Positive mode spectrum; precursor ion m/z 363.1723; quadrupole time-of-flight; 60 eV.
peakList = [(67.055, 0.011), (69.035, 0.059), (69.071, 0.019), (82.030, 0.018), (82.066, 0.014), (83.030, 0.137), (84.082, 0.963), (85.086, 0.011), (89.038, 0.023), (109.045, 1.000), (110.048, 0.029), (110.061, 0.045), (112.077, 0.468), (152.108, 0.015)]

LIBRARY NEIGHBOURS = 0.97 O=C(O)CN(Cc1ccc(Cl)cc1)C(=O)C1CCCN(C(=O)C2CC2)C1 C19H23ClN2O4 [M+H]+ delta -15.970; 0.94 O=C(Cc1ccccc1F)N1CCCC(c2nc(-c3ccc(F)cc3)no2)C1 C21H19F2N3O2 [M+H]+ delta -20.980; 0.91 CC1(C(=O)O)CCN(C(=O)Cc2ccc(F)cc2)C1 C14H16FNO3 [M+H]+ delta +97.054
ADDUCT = [M+H]+
FORMULA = C19H23FN2O4
PRECURSOR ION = C19H24FN2O4+
SMILES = O=C(O)CN(Cc1ccc(F)cc1)C(=O)C1CCCN(C(=O)C2CC2)C1
